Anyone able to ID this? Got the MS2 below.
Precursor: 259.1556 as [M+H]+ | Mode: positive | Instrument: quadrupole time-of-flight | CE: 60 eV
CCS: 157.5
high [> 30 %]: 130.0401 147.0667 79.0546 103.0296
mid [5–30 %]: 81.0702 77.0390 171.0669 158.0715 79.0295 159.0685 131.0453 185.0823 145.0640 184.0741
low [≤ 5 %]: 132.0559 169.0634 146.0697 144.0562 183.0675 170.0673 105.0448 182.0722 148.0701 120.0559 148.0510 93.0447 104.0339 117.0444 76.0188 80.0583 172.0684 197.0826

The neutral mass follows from [M+H]+ as 259.1556 - 1.0073 = 258.1483 Da.
There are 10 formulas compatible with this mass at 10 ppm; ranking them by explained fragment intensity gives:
C14H18N4O +1.0 ppm, 92%
C12H23N2O2P -5.4 ppm, 79%
C7H15FN10 +7.0 ppm, 48%
On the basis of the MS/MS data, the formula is C14H18N4O (+1.0 ppm; 8 rings and double bonds).
Fragment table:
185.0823 C10H9N4+, loss of C4H10O
171.0669 C9H7N4+, loss of C5H12O
159.0685 C8H7N4+, loss of C6H12O
158.0715 C9H8N3+, loss of C5H11NO
147.0667 C7H7N4+, loss of C7H12O
130.0401 C7H4N3+, loss of C7H15NO
81.0702 C6H9+, loss of C8H10N4O
79.0546 C6H7+, loss of C8H12N4O
77.0390 C6H5+, loss of C8H14N4O
These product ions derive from COC1CCCCC1Nc1ccc2nccnc2n1, molecular formula C14H18N4O.
